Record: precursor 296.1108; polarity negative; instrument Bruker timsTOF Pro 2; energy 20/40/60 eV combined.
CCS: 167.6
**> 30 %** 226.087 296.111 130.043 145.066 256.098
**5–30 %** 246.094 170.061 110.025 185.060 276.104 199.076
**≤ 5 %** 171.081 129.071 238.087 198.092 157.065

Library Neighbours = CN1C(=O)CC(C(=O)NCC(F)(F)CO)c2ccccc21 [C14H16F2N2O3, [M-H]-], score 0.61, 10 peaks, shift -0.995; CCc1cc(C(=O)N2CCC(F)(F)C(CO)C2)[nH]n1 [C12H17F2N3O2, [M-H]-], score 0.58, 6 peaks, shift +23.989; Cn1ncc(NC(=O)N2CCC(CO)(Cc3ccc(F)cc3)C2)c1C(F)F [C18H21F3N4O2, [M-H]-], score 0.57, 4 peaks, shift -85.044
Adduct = [M-H]-
Formula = C15H17F2NO3
Precursor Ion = C15H16F2NO3-
Rdbe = 7
Smiles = CCc1ccc2occ(C(=O)NC(CCO)C(F)F)c2c1
Name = N-(1,1-difluoro-4-hydroxybutan-2-yl)-5-ethyl-1-benzofuran-3-carboxamide
